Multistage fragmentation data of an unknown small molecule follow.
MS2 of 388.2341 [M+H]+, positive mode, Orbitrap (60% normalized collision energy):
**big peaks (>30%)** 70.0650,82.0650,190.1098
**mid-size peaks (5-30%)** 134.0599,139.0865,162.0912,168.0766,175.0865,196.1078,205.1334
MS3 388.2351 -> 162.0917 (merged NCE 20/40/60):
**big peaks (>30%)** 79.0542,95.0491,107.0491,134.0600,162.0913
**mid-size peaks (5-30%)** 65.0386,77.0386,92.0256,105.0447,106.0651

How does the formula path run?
C20H30N5O3+ -(C10H18N4O2)-> C10H12NO+
{"formula": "C20H29N5O3", "smiles": "COc1ccccc1N1CCN(CCCNc2cc(=O)n(C)c(=O)n2C)CC1", "name": "urapidil"}
